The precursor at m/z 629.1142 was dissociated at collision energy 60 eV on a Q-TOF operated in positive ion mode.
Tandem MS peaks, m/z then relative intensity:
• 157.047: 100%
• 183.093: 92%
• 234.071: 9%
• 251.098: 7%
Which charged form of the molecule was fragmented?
[2M+H]+
Which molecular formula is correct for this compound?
C13H12F2N2O3S
The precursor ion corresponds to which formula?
C26H25F4N4O6S2+
Structure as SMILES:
Cc1cnc(S(=O)(=O)Cc2ccc(OC(F)F)cc2)nc1
Which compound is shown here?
2-{[4-(difluoromethoxy)phenyl]methanesulfonyl}-5-methylpyrimidine
